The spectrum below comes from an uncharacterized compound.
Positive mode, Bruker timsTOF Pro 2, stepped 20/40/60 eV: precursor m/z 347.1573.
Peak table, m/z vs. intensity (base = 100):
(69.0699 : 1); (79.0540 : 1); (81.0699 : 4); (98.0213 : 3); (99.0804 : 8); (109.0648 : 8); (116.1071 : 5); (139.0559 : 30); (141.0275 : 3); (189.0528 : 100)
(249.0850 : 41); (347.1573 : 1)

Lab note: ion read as [M+H]+, so M = 347.1573 - 1.0073 = 346.1500 Da.
Taking C16H21F3N2O3 from the 67 candidates at 10 ppm (-1.2 ppm error, RDBE 6).
MS2 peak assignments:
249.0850 C10H12F3N2O2+, loss of C6H10O
189.0528 C9H8F3O+, loss of C7H14N2O2
116.1071 C6H14NO+, loss of C10H8F3NO2
109.0648 C7H9O+, loss of C9H13F3N2O2
99.0804 C6H11O+, loss of C10H11F3N2O2
Which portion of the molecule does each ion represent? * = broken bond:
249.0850 *NC(=O)NC(c1ccc(OC)cc1)C(F)(F)F
189.0528 *C(c1ccc(OC)cc1)C(F)(F)F
116.1071 *NC1(C)CCOCC1
109.0648 *c1ccc(OC)cc1
Structure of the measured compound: 1-(4-methyloxan-4-yl)-3-[2,2,2-trifluoro-1-(4-methoxyphenyl)ethyl]urea, C16H21F3N2O3, COc1ccc(C(NC(=O)NC2(C)CCOCC2)C(F)(F)F)cc1.
